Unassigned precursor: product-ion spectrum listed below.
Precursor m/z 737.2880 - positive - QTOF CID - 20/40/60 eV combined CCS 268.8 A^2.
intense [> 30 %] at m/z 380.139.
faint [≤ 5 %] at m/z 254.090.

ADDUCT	[2M+Na]+
FORMULA	C19H20FN3O3
SMILES	c1(OC(CC)C(=O)Nc2ccc(NC(=O)C3CC3)nc2)ccccc1F
